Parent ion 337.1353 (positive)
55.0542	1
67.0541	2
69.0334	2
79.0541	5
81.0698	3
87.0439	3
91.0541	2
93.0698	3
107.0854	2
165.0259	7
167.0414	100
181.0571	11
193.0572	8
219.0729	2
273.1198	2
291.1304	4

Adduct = [M+H]+
Candidate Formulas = C22H21ClO (-0.2 ppm), C14H22ClF5O (+0.3 ppm), C13H22F5O2P (+0.8 ppm), C17H18F2N2O3 (-1.6 ppm), C17H21ClF4 (+3.7 ppm); 34 CHNOPSFCl formulas within 5 ppm
Formula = C17H18F2N2O3
Smiles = N#Cc1cc(F)c(N2CCC(C3CCC(C(=O)O)O3)CC2)c(F)c1
Instrument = Orbitrap ID-X
Collision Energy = 45% (normalized)
